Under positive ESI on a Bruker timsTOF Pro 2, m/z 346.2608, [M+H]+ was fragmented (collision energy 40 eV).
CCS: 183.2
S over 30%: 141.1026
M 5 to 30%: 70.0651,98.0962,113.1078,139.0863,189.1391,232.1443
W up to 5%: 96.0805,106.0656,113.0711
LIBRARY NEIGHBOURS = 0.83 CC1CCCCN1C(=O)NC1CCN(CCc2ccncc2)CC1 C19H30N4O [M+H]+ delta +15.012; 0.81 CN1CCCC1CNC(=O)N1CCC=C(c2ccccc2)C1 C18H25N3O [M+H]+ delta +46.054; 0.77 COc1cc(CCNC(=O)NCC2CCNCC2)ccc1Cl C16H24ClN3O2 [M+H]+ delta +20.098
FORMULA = C19H31N5O
FRAGMENTS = 232.1443 C13H18N3O+; 189.1391 C12H17N2+; 141.1026 C7H13N2O+; 139.0863 C7H11N2O+; 113.1078 C6H13N2+; 98.0962 C6H12N+; 96.0805 C6H10N+; 70.0651 C4H8N+
GROUPS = tertiary amine; urea; pyridine; piperidine
SMILES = CN1CCC(NC(=O)NC2CCN(CCc3ccncc3)CC2)CC1
